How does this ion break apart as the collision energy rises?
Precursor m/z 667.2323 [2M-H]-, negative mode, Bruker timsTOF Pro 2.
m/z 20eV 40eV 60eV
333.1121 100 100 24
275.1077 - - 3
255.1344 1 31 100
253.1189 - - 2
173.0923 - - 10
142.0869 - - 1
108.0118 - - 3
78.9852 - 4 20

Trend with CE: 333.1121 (C13H21N2O6S-) dominant early, 255.1344 (C12H19N2O4-) dominant late.
Q: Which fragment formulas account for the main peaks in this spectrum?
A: 333.1121 C13H21N2O6S-; 255.1344 C12H19N2O4-; 78.9852 CH3O2S-
Q: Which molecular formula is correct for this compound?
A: C13H22N2O6S
Q: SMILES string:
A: N1(C(=O)CC2CC2)CCOC(CN(CC(=O)O)S(C)(=O)=O)C1
Q: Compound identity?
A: 2-(N-{[4-(2-cyclopropylacetyl)morpholin-2-yl]methyl}methanesulfonamido)acetic acid
